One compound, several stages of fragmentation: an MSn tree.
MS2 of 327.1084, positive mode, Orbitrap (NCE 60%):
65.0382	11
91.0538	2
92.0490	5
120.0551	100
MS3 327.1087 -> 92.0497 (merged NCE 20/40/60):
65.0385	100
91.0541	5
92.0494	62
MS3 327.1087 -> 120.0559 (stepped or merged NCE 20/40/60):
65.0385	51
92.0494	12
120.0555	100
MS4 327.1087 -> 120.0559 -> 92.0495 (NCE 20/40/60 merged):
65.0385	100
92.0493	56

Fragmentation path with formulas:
C16H15N4O4+ -(C10H9NO4)-> C6H6N3+ -(N2)-> C6H6N+
Which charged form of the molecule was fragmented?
[M+H]+
What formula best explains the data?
C16H14N4O4
Candidate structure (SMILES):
O=C(NC(C(=O)O)n1nnc2ccccc21)OCc1ccccc1
